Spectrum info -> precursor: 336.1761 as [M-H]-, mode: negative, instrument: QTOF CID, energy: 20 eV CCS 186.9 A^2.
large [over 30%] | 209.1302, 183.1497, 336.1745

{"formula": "C17H27N3O2S", "fragments": "209.1302 C11H17N2O2-; 183.1497 C10H19N2O-", "smiles": "C1CCCC(NC(=O)Cc2csc(CC)n2)(C(=O)NCCC)C1"}
